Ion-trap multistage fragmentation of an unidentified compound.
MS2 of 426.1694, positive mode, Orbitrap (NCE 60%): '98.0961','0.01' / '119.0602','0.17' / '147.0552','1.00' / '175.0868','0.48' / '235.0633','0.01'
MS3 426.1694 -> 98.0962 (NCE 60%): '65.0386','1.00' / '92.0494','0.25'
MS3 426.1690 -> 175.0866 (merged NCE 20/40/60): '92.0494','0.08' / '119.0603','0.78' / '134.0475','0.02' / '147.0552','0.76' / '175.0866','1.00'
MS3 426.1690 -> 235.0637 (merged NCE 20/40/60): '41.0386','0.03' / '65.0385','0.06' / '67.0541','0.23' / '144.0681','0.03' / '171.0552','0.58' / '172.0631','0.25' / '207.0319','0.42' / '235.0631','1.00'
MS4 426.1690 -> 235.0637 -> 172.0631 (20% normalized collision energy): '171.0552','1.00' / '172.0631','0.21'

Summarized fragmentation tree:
C22H25ClN5O2+ -(C16H13ClN4O2)-> C6H12N+
C22H25ClN5O2+ -(C12H14ClN3O)-> C10H11N2O+
C22H25ClN5O2+ -(C10H13N3O)-> C12H12ClN2O+ -(C2H4Cl)-> C10H8N2O+
{"adduct": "[M+H]+", "formula": "C22H24ClN5O2", "class": "Benzimidazoles", "name": "domperidone", "smiles": "N1(CCCn2c(=O)[nH]c3ccccc32)CCC(n2c(=O)[nH]c3cc(Cl)ccc32)CC1"}
